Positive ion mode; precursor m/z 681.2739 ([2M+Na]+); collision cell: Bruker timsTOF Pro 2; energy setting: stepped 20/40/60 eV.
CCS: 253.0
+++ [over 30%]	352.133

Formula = C19H20FNO3
